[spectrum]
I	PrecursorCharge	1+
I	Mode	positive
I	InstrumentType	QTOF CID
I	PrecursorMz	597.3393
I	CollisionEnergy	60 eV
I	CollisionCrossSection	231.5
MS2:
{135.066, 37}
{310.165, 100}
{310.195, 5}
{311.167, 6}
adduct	[2M+Na]+
formula	C15H21N5O
smiles	c1ccc(C(C)NC(=O)N(C)Cc2nnc[nH]2)c(C)c1C
